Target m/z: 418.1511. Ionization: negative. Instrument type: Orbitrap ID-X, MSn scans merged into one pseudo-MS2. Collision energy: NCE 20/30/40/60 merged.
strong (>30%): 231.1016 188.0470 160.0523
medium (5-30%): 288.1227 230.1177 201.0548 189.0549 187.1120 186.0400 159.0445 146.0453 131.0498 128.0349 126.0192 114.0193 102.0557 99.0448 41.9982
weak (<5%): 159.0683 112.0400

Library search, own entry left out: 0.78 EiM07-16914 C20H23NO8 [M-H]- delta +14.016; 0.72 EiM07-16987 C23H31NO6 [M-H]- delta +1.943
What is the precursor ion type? [M-H]-
Determine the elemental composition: C21H25NO8
Which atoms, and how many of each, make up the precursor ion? C21H24NO8-
What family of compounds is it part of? Amino acids, peptides, and analogues
Substructure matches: carboxylic acid, amide, benzene ring
In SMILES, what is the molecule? CCCCc1cc(=O)oc2c(C)c(OCC(=O)NC(CCC(=O)O)C(=O)O)ccc12
Best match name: EiM07-16978
